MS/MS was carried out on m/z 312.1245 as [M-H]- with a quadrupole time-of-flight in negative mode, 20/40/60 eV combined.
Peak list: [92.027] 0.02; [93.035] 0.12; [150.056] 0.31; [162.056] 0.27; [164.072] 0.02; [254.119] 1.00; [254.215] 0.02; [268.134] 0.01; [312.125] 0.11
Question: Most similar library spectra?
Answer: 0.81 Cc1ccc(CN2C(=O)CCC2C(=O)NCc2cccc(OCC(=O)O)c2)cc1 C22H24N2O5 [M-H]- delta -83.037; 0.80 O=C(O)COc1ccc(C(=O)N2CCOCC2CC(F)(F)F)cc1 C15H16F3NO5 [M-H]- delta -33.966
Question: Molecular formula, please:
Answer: C18H19NO4
Question: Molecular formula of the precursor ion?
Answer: C18H18NO4-
Question: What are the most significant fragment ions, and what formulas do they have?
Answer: 254.119 C16H16NO2-; 162.056 C9H8NO2-; 150.056 C8H8NO2-
Question: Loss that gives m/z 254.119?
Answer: C2H2O2
Question: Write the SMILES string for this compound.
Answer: CN(CCc1ccccc1)C(=O)c1cccc(OCC(=O)O)c1
